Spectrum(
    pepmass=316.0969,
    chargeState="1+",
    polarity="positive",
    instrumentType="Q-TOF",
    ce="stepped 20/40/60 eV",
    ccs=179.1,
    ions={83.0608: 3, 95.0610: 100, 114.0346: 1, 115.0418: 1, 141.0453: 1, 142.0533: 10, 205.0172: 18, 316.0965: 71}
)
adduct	[M+H]+
neutral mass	315.0887
precursor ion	C15H15ClN5O+
fragments	205.0172 C10H6ClN2O+; 142.0533 C9H6N2+; 95.0610 C5H7N2+; 83.0608 C4H7N2+
formula	C15H14ClN5O
rdbe	11
groups	amide, benzene ring, imidazole, pyrazole, aryl chloride
smiles	Cn1ccnc1CNC(=O)c1ccn(-c2ccc(Cl)cc2)n1
name	1-(4-chlorophenyl)-N-[(1-methyl-1H-imidazol-2-yl)methyl]-1H-pyrazole-3-carboxamide
